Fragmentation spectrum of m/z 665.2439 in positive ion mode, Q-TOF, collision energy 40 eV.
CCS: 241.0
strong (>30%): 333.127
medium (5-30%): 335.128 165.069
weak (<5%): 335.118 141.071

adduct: [2M+H]+
formula: C17H20N2O3S
smiles: CS(=O)(=O)NC1CCN(C(=O)Cc2cccc3ccccc23)C1
